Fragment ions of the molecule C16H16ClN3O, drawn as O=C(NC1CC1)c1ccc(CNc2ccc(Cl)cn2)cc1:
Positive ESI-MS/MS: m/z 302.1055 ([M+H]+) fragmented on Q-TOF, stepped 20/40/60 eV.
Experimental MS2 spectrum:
245.048 999 C13H10ClN2O+
129.070 541
128.063 442
146.097 433 C10H12N+
90.047 399 C7H6+
174.092 294 C11H12NO+
118.042 284
130.068 185
302.106 181 C16H17ClN3O+
127.055 179
89.039 165 C7H5+
CCS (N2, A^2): 177.2
